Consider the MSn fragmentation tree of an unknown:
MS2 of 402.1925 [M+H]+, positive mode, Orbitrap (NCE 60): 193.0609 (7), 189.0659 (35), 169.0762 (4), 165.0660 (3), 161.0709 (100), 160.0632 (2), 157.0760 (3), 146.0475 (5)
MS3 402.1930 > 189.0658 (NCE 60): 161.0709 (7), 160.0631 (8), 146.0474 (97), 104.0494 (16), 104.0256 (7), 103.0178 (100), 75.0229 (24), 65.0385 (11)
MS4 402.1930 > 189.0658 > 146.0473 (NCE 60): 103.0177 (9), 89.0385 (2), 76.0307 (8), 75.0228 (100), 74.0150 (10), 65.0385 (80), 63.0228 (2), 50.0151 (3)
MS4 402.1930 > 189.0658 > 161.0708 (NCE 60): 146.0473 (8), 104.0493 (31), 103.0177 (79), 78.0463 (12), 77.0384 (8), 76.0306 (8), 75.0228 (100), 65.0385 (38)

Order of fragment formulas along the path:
C23H24N5O2+ -(C13H15N3)-> C10H9N2O2+ -(C2H3O)-> C8H6N2O+
C23H24N5O2+ -(C13H15N3)-> C10H9N2O2+ -(CO)-> C9H9N2O+
Proposed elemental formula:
C23H23N5O2
Structure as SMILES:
c12cc(C(=O)N3CCC(c4ccc5cccnc5n4)CC3)ccc1c(=O)n(C)n2C
